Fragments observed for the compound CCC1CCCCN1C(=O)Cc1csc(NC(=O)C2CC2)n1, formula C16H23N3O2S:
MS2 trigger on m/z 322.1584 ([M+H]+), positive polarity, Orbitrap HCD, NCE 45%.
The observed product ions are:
mass Height assignment
322.158 0.04 C16H24N3O2S+
254.132 0.62 C12H20N3OS+
181.043 0.36 C8H9N2OS+
141.011 0.04 C5H5N2OS+
140.107 0.36 C8H14NO+
115.032 0.04 C4H7N2S+
114.128 1.00 C7H16N+
113.017 0.13 C4H5N2S+
112.112 0.03 C7H14N+
97.101 0.09 C7H13+
69.070 0.02 C5H9+
69.033 0.25 C4H5O+
55.054 0.11 C4H7+
